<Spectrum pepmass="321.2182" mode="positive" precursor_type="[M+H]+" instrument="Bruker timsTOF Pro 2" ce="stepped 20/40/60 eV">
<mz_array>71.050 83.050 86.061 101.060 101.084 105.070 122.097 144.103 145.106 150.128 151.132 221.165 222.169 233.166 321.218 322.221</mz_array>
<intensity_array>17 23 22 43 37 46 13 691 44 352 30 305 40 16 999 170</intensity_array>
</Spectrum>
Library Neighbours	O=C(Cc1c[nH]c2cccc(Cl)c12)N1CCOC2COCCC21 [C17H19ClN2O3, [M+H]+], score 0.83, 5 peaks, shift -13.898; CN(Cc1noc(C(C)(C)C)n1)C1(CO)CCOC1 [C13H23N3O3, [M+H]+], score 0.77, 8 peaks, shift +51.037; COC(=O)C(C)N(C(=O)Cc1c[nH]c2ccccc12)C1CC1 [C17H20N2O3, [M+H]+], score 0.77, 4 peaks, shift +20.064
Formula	C18H28N2O3
Smiles	CCc1cccc(CC)c1NC(=O)CN(C)C1(CO)CCOC1
